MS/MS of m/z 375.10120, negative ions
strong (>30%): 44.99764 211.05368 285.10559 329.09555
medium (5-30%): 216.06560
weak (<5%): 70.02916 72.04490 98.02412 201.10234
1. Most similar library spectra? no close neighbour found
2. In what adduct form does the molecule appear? [M+HCOO]-
3. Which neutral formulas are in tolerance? C14H16F2N2O5 (+0.8 ppm), C17H18N2O3S (-2.5 ppm), C18H19O4P (+2.7 ppm), C25H14O (-4.4 ppm); 40 CHNOPSFCl formulas within 5 ppm
4. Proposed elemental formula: C17H18N2O3S
5. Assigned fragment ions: 329.09555 C17H17N2O3S-; 285.10559 C16H17N2OS-; 211.05368 C9H11N2O2S-
6. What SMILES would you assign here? CC(O)(CNC(=O)NCc1cccs1)c1cc2ccccc2o1
7. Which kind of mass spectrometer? Orbitrap ID-X
8. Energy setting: 20% (normalized)
